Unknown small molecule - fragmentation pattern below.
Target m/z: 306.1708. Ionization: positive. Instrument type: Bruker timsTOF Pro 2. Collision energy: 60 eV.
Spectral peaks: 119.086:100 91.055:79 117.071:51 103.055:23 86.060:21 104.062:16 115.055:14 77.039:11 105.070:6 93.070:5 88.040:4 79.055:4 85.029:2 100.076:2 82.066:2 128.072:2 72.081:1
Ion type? [M+H]+. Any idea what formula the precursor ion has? C17H24NO4+. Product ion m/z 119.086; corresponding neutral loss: C8H13NO4. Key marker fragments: 91.055 = benzyl/tropylium, 77.039 = phenyl. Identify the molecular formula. C17H23NO4. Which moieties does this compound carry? carboxylic acid; amide; benzene ring; morpholine. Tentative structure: Cc1ccccc1C(C)CC(=O)N1CCOC(CC(=O)O)C1. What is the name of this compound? 2-{4-[3-(2-methylphenyl)butanoyl]morpholin-2-yl}acetic acid.
